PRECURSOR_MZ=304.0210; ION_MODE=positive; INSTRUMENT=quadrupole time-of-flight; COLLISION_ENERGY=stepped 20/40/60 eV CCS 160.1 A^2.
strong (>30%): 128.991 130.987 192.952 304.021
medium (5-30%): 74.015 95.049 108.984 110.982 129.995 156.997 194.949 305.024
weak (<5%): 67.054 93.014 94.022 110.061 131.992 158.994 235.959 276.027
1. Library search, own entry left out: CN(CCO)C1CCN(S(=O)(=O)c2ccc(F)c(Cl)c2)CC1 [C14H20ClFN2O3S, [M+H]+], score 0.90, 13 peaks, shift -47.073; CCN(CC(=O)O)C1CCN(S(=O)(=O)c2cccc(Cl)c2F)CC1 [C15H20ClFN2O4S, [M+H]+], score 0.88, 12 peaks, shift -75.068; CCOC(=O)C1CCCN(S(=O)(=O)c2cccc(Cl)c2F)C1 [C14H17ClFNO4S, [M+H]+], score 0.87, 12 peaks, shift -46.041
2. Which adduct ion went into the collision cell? [M+H-NH3]+
3. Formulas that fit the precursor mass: C12H14ClFN2O3S (+1.6 ppm), C12H17Cl2F3S (+7.1 ppm), C17H14Cl2O2 (+10.0 ppm); 98 CHNOPSFCl formulas within 10 ppm
4. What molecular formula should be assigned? C12H14ClFN2O3S
5. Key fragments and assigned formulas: 192.952 C6H3ClFO2S+, 128.991 C6H3ClF+, 108.984 C6H2Cl+
6. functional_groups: amide, sulfonamide, benzene ring, aryl fluoride, aryl chloride
7. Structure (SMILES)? NC(=O)CC1(CNS(=O)(=O)c2cc(F)cc(Cl)c2)CC1
